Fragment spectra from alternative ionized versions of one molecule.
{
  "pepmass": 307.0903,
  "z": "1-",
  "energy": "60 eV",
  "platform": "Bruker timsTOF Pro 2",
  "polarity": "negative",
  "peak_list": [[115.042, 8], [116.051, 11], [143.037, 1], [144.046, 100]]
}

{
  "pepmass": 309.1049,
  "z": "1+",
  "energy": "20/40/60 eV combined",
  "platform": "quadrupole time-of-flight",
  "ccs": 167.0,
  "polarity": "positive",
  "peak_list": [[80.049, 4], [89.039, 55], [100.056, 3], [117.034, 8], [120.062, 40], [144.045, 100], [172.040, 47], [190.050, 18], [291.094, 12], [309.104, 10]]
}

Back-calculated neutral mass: 308.0976 from 307.0903 as [M-H]-; 308.0976 from 309.1049 as [M+H]+.
Formula: C15H14F2N2O3
Fragments: from the [M+H]+ precursor, 291.094 C15H13F2N2O2+, 172.040 C10H6NO2+, 144.045 C9H6NO+, 120.062 C5H8F2N+, 100.056 C5H7FN+
Smiles: O=C(c1cc2ccccc2c(=O)[nH]1)N1CC(F)(F)CC1CO
